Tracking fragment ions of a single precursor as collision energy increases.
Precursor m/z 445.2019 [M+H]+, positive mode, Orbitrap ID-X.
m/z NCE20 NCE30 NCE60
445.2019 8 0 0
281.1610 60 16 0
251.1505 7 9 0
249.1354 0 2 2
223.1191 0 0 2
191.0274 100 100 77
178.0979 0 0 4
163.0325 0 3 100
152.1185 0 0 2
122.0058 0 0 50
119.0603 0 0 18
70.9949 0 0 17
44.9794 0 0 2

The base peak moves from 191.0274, C9H7N2OS+, at the lowest energy to 163.0325, C8H7N2S+, at the highest.
Fragments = 281.1610 C13H21N4O3+, 191.0274 C9H7N2OS+, 163.0325 C8H7N2S+
Formula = C21H28N6O3S
Smiles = CCn1c(C2CCN(C(=O)c3sc(-n4cccc4)nc3C)CC2)nn(CCOC)c1=O
